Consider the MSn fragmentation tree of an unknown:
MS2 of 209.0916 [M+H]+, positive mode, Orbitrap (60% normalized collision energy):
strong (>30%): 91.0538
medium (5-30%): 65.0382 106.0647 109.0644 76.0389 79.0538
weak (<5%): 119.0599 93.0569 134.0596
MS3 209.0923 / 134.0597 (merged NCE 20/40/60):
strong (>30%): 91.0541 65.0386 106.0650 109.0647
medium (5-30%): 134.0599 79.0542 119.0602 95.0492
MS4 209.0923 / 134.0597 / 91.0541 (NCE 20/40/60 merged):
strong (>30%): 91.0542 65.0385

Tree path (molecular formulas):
C10H13N2O3+, minus C2H5NO2 gives C8H8NO+, minus CHNO gives C7H7+
1. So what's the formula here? C10H12N2O3
2. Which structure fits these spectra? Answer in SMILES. Cc1cccc(NC(=O)NCC(=O)O)c1
